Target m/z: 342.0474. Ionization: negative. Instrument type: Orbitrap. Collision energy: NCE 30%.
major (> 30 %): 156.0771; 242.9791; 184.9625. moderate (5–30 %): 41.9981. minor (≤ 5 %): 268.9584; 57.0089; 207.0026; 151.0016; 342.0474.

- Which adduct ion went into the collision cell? [M-H]-
- Predicted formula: C14H15ClFN3O2S
- Give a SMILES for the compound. CCCCNC(=O)NNC(=O)c1sc2cc(F)ccc2c1Cl
- Common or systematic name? N-butyl-2-[(3-chloro-6-fluoro-1-benzothien-2-yl)carbonyl]hydrazinecarboxamide
